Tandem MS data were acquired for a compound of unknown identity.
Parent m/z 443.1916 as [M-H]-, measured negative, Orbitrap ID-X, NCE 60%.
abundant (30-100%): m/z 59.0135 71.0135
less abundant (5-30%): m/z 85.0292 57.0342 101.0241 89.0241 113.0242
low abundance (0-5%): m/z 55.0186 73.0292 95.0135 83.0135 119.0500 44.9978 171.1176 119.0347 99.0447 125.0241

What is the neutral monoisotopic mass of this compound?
444.1995
Molecular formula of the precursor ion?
C21H31O10-
Write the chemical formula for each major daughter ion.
101.0241 C4H5O3-; 85.0292 C4H5O2-; 71.0135 C3H3O2-; 59.0135 C2H3O2-; 57.0342 C3H5O-
Fragment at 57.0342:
C3H5O-
Diagnostic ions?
113.0242 = hexuronic-acid or hexose ring fragment, 59.0135 = acetate or sugar cross-ring ion
Which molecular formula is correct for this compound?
C21H32O10
Which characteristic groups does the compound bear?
carboxylic acid; alcohol; glycoside
Which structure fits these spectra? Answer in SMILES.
CC(C=CC1(O)C2(C)COC1(C)CC(OC1OC(CO)C(O)C(O)C1O)C2)=CC(=O)O
